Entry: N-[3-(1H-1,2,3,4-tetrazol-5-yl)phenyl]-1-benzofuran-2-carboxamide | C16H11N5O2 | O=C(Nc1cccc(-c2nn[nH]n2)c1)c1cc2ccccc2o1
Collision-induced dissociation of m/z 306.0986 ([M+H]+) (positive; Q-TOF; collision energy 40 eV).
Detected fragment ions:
145.0287	999	C9H5O2+
89.0384	188	C7H5+
90.0338	103	C6H4N+
117.0448	101
105.0448	59
132.0560	53
91.0542	52	C7H7+
CCS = 174.6
